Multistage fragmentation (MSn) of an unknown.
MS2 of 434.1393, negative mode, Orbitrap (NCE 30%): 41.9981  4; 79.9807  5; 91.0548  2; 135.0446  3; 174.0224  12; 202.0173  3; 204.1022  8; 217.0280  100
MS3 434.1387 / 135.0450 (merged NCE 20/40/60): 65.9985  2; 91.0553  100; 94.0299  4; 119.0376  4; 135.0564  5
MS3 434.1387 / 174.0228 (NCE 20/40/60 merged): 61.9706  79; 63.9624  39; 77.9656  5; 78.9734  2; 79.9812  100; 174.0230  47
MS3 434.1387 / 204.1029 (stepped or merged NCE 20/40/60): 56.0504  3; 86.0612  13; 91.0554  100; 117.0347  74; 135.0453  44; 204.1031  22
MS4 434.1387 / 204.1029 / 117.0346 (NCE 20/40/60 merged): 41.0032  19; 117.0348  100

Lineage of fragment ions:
C20H24N3O6S-, minus C12H17N3O4S gives C8H7O2-
C20H24N3O6S-, minus C14H16N2O3 gives C6H8NO3S-
C20H24N3O6S-, minus C8H10N2O4S gives C12H14NO2-, minus C4H9NO gives C8H5O-
ADDUCT: [M-H]-
FORMULA: C20H25N3O6S
SMILES: Cc1oc(C)c(S(N)(=O)=O)c1C(=O)NCC(C(=O)N1CCOCC1)c1ccccc1
